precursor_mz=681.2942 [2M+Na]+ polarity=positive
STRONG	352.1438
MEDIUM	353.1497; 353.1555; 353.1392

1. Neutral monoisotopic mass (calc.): 329.1540
2. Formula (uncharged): C18H20FN3O2
3. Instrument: Bruker timsTOF Pro 2
4. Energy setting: 40 eV
5. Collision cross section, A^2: 270.9
